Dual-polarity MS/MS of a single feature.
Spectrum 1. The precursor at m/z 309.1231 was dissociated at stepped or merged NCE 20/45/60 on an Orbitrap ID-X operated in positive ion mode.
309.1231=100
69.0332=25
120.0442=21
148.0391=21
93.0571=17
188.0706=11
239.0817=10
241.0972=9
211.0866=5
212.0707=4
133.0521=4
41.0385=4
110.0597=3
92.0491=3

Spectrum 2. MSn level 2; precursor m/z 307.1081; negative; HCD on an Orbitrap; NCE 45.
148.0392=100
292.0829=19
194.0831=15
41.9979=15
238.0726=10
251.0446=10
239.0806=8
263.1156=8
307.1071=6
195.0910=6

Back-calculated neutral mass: 308.1158 from 309.1231 as [M+H]+; 308.1154 from 307.1081 as [M-H]-.
Formula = C18H16N2O3
Fragments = from the [M+H]+ precursor, 188.0706 C11H10NO2+, 148.0391 C8H6NO2+, 120.0442 C7H6NO+, 93.0571 C6H7N+, 69.0332 C4H5O+
Smiles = Cc1ccc2c(c1)NC(=O)c1cc(NC(=O)C3CC3)ccc1O2
